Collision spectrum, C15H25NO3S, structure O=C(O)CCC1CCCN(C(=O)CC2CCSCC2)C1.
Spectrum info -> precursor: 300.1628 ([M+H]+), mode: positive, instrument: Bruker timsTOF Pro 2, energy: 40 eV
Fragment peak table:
81.0709 -> 4 | 95.0858 -> 8 | 96.0811 -> 39 | 99.0265 -> 100 | 101.0216 -> 4 | 101.0413 -> 6 | 115.0578 -> 93 | 123.0801 -> 2 |
140.1080 -> 35 | 143.0521 -> 31 | 158.1180 -> 32
Collision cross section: 170.3
